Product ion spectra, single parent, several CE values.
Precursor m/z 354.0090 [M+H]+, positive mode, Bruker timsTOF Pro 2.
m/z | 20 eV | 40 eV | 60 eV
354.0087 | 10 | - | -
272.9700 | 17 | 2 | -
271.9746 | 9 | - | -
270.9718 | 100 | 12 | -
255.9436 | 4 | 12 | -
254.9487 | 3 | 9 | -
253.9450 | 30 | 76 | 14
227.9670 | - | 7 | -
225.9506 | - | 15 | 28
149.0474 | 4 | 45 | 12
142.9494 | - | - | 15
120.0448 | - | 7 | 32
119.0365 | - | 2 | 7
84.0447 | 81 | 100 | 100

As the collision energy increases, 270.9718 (C9H8BrN2O3+) gives way to 84.0447 (C4H6NO+) as the dominant ion.
Q: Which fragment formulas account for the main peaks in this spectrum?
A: 270.9718 C9H8BrN2O3+, 253.9450 C9H5BrNO3+, 225.9506 C8H5BrNO2+, 149.0474 C8H7NO2+, 142.9494 C5H4Br+, 120.0448 C7H6NO+, 84.0447 C4H6NO+
Q: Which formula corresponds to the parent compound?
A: C13H12BrN3O4
Q: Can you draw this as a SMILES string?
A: O=C1CC(NC(=O)c2cc3c(cc2Br)NC(=O)CO3)CN1
